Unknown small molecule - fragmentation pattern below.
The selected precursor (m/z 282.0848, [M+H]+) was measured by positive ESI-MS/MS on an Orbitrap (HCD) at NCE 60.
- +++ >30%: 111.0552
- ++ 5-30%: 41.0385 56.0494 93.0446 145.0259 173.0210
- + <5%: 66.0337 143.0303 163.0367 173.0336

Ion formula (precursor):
C13H11F3N3O+
Neutral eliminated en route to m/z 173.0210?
C5H7N3
Best-fit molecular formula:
C13H10F3N3O
Compound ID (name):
TFAP
Structure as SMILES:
c1cc(C(F)(F)F)ccc1C(=O)Nc1ccc(N)cn1
